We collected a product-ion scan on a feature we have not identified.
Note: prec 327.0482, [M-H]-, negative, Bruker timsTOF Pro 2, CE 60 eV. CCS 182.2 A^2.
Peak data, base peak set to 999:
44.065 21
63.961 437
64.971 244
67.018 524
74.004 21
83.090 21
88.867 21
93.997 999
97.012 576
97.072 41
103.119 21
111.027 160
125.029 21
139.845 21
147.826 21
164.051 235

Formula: C13H16N2O4S2
Smiles: c1(CC(C)NC(=O)c2coc(S(=O)(=O)NC)c2)ccsc1
